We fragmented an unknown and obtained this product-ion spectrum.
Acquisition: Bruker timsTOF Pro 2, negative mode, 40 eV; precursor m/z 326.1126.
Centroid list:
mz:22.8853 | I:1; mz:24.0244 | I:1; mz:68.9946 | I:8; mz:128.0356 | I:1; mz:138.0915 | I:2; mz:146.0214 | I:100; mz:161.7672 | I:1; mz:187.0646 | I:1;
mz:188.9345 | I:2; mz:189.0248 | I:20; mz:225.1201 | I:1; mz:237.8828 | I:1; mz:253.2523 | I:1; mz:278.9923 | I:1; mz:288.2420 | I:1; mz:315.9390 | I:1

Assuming [M-H]-, subtracting the adduct gives 326.1126 + 1.0073 = 327.1199 Da for the neutral.
Taking C15H16F3N3O2 from the 52 candidates at 10 ppm (+1.3 ppm error, RDBE 8).
Here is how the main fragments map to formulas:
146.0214 C6H3F3N-, loss of C9H12N2O2
68.9946 CF3-, loss of C14H15N3O2
Fragment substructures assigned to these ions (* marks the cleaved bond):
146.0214 *c1ccc(C(F)(F)F)nc1
68.9946 *C(F)(F)F
Correct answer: Cc1noc(C)c1C(C)(C)NC(=O)c1ccc(C(F)(F)F)nc1 with formula C15H16F3N3O2
